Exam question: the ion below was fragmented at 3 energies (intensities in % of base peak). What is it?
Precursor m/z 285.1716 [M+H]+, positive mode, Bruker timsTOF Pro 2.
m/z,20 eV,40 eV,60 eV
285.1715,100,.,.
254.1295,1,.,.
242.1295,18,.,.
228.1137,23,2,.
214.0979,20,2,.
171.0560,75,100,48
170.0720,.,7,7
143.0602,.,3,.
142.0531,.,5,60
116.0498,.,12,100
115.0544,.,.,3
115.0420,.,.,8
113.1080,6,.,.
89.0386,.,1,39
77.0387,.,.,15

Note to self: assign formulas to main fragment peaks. 242.1295 C14H16N3O+; 228.1137 C13H14N3O+; 214.0979 C12H12N3O+; 171.0560 C10H7N2O+; 142.0531 C9H6N2+; 77.0387 C6H5+. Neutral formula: C16H20N4O. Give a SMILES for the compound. CC1CN(C)CCN1C(=O)c1ccn(-c2ccccc2)n1. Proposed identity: 2,4-dimethyl-1-(1-phenyl-1H-pyrazole-3-carbonyl)piperazine.
